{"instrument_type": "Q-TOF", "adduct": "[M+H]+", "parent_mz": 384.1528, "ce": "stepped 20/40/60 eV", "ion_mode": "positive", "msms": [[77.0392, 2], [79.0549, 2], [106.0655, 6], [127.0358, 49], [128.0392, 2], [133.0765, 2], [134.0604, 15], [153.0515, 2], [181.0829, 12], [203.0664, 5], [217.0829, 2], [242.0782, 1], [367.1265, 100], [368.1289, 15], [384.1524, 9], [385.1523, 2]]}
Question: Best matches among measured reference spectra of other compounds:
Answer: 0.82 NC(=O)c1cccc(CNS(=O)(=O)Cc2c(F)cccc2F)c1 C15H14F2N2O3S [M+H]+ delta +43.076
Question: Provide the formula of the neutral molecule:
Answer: C21H19F2N3O2
Question: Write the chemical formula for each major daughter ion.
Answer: 367.1265 C21H17F2N2O2+, 181.0829 C11H11F2+, 134.0604 C8H8NO+, 127.0358 C7H5F2+, 106.0655 C7H8N+
Question: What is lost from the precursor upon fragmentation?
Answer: H3N (ammonia) to 367.1265
Question: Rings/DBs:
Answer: 13
Question: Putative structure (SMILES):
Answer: NC(=O)c1cccc(Cc2noc(C3(c4cc(F)cc(F)c4)CCCC3)n2)c1
Question: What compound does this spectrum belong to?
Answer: 3-({5-[1-(3,5-difluorophenyl)cyclopentyl]-1,2,4-oxadiazol-3-yl}methyl)benzamide
